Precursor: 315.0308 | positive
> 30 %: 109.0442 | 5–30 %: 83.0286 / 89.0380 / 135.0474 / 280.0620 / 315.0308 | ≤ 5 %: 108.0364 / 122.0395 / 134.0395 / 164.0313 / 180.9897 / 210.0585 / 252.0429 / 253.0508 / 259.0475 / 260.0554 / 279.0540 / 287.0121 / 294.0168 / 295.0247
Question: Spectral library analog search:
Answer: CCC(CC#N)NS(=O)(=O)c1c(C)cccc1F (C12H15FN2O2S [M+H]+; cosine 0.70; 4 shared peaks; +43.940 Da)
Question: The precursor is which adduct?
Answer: [M+H]+
Question: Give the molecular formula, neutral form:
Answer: C14H7ClF4N2
Question: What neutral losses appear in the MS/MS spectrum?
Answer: Cl (a chlorine radical) to 280.0620
Question: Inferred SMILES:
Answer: Fc1ccc(-c2cn3cc(C(F)(F)F)cc(Cl)c3n2)cc1
Question: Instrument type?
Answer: Orbitrap ID-X
Question: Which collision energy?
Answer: NCE 75
